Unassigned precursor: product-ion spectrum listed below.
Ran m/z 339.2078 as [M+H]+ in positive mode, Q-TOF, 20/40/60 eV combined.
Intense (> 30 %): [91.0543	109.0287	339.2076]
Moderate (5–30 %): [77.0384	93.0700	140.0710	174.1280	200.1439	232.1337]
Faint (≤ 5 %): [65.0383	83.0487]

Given [M+H]+, one obtains M = 339.2078 - 1.0073 = 338.2005 Da.
My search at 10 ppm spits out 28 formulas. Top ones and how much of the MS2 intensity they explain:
C18H27FN2O3 -0.1 ppm, 98%
C19H31O3P -1.6 ppm, 71%
C20H31ClO2 -2.2 ppm, 71%
C21H26N2O2 +3.2 ppm, 98%
C18H30N2O2S -6.7 ppm, 98%
Fragment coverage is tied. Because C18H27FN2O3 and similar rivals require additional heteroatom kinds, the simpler C21H26N2O2 is chosen (+3.2 ppm; RDBE 10).
Formulas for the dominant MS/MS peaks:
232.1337 C14H18NO2+, loss of C7H9N
200.1439 C14H18N+, loss of C7H9NO2
140.0710 C7H10NO2+, loss of C14H17N
109.0287 C6H5O2+, loss of C15H22N2
91.0543 C7H7+, loss of C14H20N2O2; benzyl/tropylium
Which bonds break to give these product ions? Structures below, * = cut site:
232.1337 *C1CCC(*)CC(N(C)C(=O)c2ccoc2C)C1
200.1439 *C1CC2CCC(C1)N2Cc1ccccc1
140.0710 *N(C)C(=O)c1ccoc1C
109.0287 *C(=O)c1ccoc1C
These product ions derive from Cc1occc1C(=O)N(C)C1CC2CCC(C1)N2Cc1ccccc1, molecular formula C21H26N2O2.
